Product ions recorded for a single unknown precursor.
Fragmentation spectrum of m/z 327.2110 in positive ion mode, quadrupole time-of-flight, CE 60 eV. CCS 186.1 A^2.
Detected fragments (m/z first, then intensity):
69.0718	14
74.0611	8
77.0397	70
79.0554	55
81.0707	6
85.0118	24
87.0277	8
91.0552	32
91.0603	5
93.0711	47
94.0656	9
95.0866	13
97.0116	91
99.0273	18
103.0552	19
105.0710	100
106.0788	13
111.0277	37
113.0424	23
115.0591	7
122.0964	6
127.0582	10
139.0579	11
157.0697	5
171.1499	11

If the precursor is [M+H]+, then M = 327.2110 - 1.0073 = 326.2037 Da.
Searched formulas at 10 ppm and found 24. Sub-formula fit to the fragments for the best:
C17H30N2O2S +2.8 ppm, 99%
C19H28F2O2 -6.2 ppm, 81%
C14H26N6O3 -8.9 ppm, 65%
C22H30S -9.5 ppm, 93%
Since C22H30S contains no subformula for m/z 171.1499, and C17H30N2O2S yields C9H19N2O+, the latter is preferred.
Of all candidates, C17H30N2O2S explains the product ions best (+2.8 ppm, RDBE 4).
The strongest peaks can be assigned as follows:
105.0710 C8H9+, loss of C9H22N2O2S
97.0116 C5H5S+, loss of C12H26N2O2
93.0711 C7H9+, loss of C10H22N2O2S
79.0554 C6H7+, loss of C11H24N2O2S
77.0397 C6H5+, loss of C11H26N2O2S
Substructure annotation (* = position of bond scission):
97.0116 *CC1(*)CCSC1
These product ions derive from O=C(NCCC1CCCCC1)NC1CCOC2(CCSC2)C1, molecular formula C17H30N2O2S.
